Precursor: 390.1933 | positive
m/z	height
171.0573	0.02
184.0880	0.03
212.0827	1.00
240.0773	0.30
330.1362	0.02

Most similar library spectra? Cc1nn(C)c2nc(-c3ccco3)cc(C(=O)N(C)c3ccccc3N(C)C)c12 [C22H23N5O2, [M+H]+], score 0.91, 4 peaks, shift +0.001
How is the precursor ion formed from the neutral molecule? [M+H]+
Which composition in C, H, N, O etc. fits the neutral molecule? C22H23N5O2
Which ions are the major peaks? 240.0773 C13H10N3O2+, 212.0827 C12H10N3O+
Anyone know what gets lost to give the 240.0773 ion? C9H14N2
What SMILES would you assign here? Cc1nn(C)c2nc(-c3ccco3)cc(C(=O)N(Cc3ccccn3)C(C)C)c12
MS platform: Bruker timsTOF Pro 2
Energy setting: 40 eV
Collision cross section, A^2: 196.8
